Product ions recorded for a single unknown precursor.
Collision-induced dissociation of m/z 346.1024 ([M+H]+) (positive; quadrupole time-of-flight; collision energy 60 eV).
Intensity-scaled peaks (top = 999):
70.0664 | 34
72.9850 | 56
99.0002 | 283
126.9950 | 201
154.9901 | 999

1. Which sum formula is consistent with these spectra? C16H18ClF2NO3
2. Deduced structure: C1(OC(F)F)CCN(C(=O)c2ccc(OC3CCC3)cc2Cl)C1
